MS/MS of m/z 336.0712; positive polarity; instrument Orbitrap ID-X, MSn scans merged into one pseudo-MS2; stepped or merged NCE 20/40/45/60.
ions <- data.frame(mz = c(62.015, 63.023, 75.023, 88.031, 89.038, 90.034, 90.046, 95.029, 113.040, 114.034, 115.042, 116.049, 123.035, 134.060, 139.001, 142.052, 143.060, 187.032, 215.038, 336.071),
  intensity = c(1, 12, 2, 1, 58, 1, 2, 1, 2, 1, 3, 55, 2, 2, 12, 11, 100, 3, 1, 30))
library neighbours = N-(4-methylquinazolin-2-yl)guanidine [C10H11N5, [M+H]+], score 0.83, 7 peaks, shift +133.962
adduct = [M+H]+
candidate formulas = C17H10FN5S (-0.5 ppm), C16H12ClF2N3O (+0.7 ppm), C8H19ClN3O7P (-3.0 ppm); 44 CHNOPSFCl formulas within 5 ppm
formula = C17H10FN5S
smiles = Fc1cccc(-c2nn3c(-c4cc5ccccc5[nH]4)nnc3s2)c1
